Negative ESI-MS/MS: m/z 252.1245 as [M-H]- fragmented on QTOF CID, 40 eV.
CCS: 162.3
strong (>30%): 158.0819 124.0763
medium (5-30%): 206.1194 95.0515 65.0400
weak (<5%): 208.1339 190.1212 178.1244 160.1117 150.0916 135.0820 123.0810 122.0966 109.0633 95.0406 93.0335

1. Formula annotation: C13H19NO4
2. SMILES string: O=C(O)CN(C(=O)C1CC=CC1)C1CCOCC1
3. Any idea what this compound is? 2-[1-(cyclopent-3-en-1-yl)-N-(oxan-4-yl)formamido]acetic acid
